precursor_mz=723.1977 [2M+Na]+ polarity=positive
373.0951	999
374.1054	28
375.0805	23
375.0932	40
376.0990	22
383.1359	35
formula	C15H18N4O4S
precursor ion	C30H36N8NaO8S2+
instrument	Bruker timsTOF Pro 2
collision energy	40 eV
ccs	249.9
